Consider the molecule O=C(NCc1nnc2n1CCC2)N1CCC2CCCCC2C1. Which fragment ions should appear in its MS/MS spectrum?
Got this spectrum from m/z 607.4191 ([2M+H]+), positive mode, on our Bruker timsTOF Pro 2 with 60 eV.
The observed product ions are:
#m/e, Relative intensity, label
165.077, 1.00, C7H9N4O+
140.144, 0.48, C9H18N+
122.073, 0.06, C6H8N3+
CCS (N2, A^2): 246.0
